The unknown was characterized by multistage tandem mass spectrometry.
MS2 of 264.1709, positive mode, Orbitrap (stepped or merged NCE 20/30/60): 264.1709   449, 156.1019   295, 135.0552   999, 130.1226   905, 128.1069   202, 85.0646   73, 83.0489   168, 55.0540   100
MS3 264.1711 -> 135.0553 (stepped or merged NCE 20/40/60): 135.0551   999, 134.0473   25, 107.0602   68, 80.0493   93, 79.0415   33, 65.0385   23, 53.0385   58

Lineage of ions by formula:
C14H22N3O2+ -(C7H15NO)-> C7H7N2O+
Adduct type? [M+H]+
Formula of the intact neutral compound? C14H21N3O2
What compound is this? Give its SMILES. CCN(CC1CCCO1)C(=O)Nc1ccncc1C
